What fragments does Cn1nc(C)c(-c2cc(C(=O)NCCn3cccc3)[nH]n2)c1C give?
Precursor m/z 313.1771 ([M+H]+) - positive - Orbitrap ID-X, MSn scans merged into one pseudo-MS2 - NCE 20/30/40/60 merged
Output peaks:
picco 313.1770 int. 489, picco 295.1666 int. 563, picco 246.1348 int. 999, picco 203.0927 int. 754, picco 202.1086 int. 522, picco 147.0915 int. 253, picco 56.0494 int. 215
